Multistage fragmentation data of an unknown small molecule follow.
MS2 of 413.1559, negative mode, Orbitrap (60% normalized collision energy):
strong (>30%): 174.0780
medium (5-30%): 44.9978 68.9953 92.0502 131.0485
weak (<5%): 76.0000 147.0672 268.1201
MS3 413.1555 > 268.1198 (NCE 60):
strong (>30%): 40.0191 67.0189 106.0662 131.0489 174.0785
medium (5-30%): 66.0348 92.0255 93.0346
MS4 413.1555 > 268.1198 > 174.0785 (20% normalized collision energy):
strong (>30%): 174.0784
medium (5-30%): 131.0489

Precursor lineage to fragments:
C17H20F3N6O3- -(C3H6F3NO2)-> C14H14N5O- -(C6H6O)-> C8H8N5-
- Which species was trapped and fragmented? [M+HCOO]-
- From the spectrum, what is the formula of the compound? C16H19F3N6O
- Structure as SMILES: Cn1nccc1-c1ccc(N2CCC(C(=O)NCC(F)(F)F)CC2)nn1
